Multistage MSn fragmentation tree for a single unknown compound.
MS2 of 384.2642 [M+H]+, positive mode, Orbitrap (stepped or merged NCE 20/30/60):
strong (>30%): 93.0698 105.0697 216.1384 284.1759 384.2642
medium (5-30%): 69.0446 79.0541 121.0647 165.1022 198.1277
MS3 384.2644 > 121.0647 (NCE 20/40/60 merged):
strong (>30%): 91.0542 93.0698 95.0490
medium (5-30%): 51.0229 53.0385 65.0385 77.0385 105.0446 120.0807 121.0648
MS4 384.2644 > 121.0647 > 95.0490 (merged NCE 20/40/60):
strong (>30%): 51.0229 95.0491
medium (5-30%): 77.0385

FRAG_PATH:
C23H34N3O2+ -(C15H25N3O)-> C8H9O+ -(C2H2)-> C6H7O+
Q: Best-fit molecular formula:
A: C23H33N3O2
Q: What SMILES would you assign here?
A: OC1CC(Cn2cccn2)CC1NCc1ccccc1COC1CCCCC1
Q: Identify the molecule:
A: rac-(1R,2R)-2-[({2-[(cyclohexyloxy)methyl]phenyl}methyl)amino]-4-[(1H-pyrazol-1-yl)methyl]cyclopentan-1-ol
